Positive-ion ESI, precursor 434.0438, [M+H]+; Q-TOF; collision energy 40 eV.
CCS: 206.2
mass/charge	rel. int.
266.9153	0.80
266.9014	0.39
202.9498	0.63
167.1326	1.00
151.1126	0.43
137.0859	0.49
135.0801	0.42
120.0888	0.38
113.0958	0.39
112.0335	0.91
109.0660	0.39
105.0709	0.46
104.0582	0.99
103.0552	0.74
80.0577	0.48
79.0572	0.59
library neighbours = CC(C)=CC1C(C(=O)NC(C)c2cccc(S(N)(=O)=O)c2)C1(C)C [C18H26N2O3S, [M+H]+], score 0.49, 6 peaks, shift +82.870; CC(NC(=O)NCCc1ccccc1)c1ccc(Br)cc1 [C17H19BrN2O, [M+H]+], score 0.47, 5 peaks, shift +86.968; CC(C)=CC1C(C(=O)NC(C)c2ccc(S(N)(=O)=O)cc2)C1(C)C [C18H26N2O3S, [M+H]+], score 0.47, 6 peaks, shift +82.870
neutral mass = 433.0359
formula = C17H21BrFNO4S
fragments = 266.9014 C6H3BrFNO3S+; 202.9498 C7H5BrFO+; 135.0801 C9H11O+; 113.0958 C7H13O+
rdbe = 7
smiles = COc1cc(Br)c(F)cc1S(=O)(=O)N1CC2(CCOCC2)C1C1CC1
name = 2-(4-bromo-5-fluoro-2-methoxybenzenesulfonyl)-1-cyclopropyl-7-oxa-2-azaspiro[3.5]nonane
